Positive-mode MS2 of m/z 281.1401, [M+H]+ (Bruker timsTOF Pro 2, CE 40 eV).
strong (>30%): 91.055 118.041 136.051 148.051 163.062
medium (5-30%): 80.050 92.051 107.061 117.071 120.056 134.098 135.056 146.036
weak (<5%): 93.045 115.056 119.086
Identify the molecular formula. C16H16N4O
Fragment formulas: 163.062 C7H7N4O+; 148.051 C7H6N3O+; 146.036 C7H4N3O+; 134.098 C9H12N+; 120.056 C6H6N3+; 118.041 C6H4N3+; 117.071 C9H9+; 91.055 C7H7+
Structure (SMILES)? CCC(NC(=O)c1cnc2[nH]ncc2c1)c1ccccc1
Proper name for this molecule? N-[(1S)-1-phenylpropyl]-1H-pyrazolo[3,4-b]pyridine-5-carboxamide
